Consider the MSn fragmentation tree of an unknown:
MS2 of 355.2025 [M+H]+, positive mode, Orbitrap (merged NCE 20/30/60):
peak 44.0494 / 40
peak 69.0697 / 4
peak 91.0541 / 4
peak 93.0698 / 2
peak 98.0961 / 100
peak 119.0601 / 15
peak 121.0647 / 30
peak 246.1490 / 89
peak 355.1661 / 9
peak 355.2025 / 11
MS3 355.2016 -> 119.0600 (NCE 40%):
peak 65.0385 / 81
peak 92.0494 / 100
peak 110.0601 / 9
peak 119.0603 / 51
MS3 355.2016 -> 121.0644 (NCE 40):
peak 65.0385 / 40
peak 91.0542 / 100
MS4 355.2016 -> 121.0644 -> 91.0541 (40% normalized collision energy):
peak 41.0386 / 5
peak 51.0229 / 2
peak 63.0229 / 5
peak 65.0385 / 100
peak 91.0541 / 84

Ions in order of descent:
C21H27N2O3+ -(C13H18N2O2)-> C8H9O+ -(CH2O)-> C7H7+
- Predicted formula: C21H26N2O3
- Which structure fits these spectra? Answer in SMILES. COc1ccccc1CC(=O)N1CCCC(COc2cccc(C)n2)C1
